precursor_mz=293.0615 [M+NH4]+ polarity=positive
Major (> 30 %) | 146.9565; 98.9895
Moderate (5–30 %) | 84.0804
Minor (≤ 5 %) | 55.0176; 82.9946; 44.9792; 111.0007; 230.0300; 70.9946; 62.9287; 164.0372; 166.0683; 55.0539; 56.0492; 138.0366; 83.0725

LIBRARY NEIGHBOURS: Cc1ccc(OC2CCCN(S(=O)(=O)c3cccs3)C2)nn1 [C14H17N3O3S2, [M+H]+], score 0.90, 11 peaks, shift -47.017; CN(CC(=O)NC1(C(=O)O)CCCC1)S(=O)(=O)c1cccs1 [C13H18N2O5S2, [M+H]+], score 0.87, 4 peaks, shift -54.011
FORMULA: C10H13NO4S2
FRAGMENTS: 230.0300 C9H12NO2S2+; 146.9565 C4H3O2S2+; 84.0804 C5H10N+; 82.9946 C4H3S+; 55.0176 C3H3O+
DIAGNOSTIC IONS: 84.0804 = tetrahydropyridinium (piperidine type)
RDBE: 5
SMILES: O=C(O)C1CCCCN1S(=O)(=O)c1cccs1
INSTRUMENT: Orbitrap ID-X
COLLISION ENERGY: NCE 60
